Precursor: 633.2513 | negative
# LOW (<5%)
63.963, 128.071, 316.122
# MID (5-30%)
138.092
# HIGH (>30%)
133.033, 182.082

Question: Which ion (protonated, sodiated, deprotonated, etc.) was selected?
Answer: [2M-H]-
Question: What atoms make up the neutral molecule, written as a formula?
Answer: C14H23NO5S
Question: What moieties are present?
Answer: carboxylic acid; amide; sulfone; pyrrolidine
Question: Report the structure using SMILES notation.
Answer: CC1(C(=O)O)CCN(C(=O)CCS(=O)(=O)C2CCCC2)C1
Question: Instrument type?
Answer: Bruker timsTOF Pro 2
Question: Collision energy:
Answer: 60 eV
Question: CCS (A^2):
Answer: 239.0
